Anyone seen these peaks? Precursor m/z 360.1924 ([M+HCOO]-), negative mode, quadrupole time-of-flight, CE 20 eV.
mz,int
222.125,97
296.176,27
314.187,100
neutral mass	315.1947
formula	C18H25N3O2
rdbe	8
smiles	Cc1n[nH]c(C)c1C(C)CC(=O)NCC(O)Cc1ccccc1
